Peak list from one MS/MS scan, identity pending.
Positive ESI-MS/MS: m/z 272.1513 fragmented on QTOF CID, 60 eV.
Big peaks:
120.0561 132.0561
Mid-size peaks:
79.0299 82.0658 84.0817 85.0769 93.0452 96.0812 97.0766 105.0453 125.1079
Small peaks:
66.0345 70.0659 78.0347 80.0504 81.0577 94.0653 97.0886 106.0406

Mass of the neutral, [M+H]+ basis: 272.1513 - 1.0073 = 271.1440 Da
A 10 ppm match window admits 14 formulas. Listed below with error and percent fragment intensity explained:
C11H18FN5O2 -1.6 ppm, 76%
C14H17N5O +2.6 ppm, 100%
C12H22N3O2P -3.5 ppm, 76%
C13H21NO5 +7.6 ppm, 52%
C11H21N5OS -9.8 ppm, 76%
Scoring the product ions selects C14H17N5O (mass error +2.6 ppm, RDBE 9).
Sub-formulas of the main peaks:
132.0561 C7H6N3+, loss of C7H12N2O
120.0561 C6H6N3+, loss of C8H12N2O
96.0812 C6H10N+, loss of C8H8N4O
93.0452 C5H5N2+, loss of C9H13N3O
84.0817 C5H10N+, loss of C9H8N4O
82.0658 C5H8N+, loss of C9H10N4O
79.0299 C4H3N2+, loss of C10H15N3O
Hit: 1-cyclopropyl-4-({imidazo[1,2-a]pyrazin-3-yl}methyl)piperazin-2-one, C14H17N5O, O=C1CN(Cc2cnc3cnccn23)CCN1C1CC1
